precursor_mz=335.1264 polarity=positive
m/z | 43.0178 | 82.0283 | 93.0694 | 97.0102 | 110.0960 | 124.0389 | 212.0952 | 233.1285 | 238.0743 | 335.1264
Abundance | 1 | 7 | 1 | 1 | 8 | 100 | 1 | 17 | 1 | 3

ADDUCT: [M+H]+
FORMULA: C16H19ClN4O2
SMILES: Cc1noc(C)c1C(=O)N1C2CCC1CC(n1cc(Cl)cn1)C2
INSTRUMENT: Orbitrap ID-X
COLLISION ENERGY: NCE 30
